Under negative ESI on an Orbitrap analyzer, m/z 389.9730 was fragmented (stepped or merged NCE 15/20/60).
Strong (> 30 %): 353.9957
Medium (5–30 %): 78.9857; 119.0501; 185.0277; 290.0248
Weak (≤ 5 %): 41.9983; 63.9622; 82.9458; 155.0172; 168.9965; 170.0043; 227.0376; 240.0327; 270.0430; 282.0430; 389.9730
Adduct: [M+Cl]-
Formula: C12H15Cl2NO5S
Name: thiamphenicol
Smiles: CS(=O)(=O)c1ccc(C(O)C(CO)NC(=O)C(Cl)Cl)cc1
